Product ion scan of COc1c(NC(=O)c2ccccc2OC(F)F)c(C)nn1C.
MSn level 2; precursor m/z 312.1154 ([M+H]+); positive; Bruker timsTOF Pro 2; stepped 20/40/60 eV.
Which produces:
m/z = 75.0235,95.0296,121.0290,123.0255,125.0716,144.0446,152.0824,171.0257,172.0885,212.0823,229.0848,257.0802,292.1098,312.1162
Height = 4,25,24,25,2,3,7,29,10,4,5,3,7,100
ann = C6H3+,C6H4F+,-,-,-,-,-,C8H5F2O2+,-,C12H10N3O+,-,C13H11N3O3+,C14H15FN3O3+,C14H16F2N3O3+
CCS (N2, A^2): 168.5
